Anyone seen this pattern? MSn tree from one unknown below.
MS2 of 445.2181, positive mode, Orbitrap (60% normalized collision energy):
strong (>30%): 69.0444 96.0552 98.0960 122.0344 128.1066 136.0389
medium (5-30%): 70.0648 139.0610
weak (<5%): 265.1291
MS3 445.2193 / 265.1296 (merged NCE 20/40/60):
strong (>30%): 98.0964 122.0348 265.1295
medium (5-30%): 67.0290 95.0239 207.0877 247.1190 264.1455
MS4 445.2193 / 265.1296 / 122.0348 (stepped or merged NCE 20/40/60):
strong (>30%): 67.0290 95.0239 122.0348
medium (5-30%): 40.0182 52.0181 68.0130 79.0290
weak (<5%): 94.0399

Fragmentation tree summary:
C21H29N6O5+, minus C9H12N2O2 gives C12H17N4O3+, minus C7H13NO2 gives C5H4N3O+
Adduct	[M+H]+
Formula	C21H28N6O5
Smiles	CCC(NC(=O)Nc1cnn(CC(=O)N2CC(C)OC(C)C2)c1)c1cccc([N+](=O)[O-])c1
